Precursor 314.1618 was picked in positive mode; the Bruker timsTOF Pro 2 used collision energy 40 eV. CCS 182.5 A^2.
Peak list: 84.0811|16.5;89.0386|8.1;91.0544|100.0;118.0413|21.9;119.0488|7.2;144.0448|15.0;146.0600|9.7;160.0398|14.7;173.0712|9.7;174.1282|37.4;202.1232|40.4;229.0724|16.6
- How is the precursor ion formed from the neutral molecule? [M+H]+
- Calculate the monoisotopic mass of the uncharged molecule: 313.1539
- What's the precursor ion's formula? C16H20N5O2+
- Major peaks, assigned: 229.0724 C11H9N4O2+, 202.1232 C13H16NO+, 174.1282 C12H16N+, 160.0398 C9H6NO2+, 146.0600 C9H8NO+, 144.0448 C9H6NO+, 91.0544 C7H7+, 84.0811 C5H10N+
- State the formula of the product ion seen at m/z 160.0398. C9H6NO2+
- What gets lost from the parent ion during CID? C5H11N (piperidine) to 229.0724
- Peaks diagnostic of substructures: 91.0544 = benzyl/tropylium, 84.0811 = tetrahydropyridinium (piperidine type)
- Molecular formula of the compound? C16H19N5O2
- Rings/DBs: 10
- Functional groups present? amide, benzene ring, piperidine
- Which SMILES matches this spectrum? O=C(NCc1ccc(C(=O)N2CCCCC2)cc1)c1c[nH]nn1
